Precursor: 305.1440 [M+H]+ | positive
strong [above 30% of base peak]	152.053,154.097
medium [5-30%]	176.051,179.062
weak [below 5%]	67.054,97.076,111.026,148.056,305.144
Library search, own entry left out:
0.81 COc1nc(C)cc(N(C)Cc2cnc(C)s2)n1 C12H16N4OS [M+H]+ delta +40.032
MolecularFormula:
C15H20N4OS
Annotated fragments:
154.097 C7H12N3O+; 152.053 C8H10NS+
Enter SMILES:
COc1nc(C)cc(N(C)Cc2nc3c(s2)CCCC3)n1
Instrument:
Orbitrap ID-X
Which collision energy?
45% (normalized)
